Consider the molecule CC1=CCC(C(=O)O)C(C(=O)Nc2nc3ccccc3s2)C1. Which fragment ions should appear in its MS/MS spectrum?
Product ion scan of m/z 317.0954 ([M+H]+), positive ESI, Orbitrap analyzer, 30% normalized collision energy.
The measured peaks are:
dominant, above 30% of base peak: 151.0323
intermediate, 5-30%: 93.0698, 139.0753, 177.0118, 299.0851
minor, below 5%: 167.0704, 231.0224, 317.0956
